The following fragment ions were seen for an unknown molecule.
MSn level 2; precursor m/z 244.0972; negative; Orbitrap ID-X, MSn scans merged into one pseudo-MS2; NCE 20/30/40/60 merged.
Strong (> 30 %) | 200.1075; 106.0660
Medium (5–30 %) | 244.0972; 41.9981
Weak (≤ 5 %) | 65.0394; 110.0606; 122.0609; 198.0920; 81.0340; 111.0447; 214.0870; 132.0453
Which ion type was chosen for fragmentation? [M-H]-
Composition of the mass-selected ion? C14H14NO3-
Key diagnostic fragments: 41.9981 = cyanate
Which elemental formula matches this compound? C14H15NO3
Structure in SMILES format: Cc1ccc(NC(=O)C2CC=CC2)cc1C(=O)O
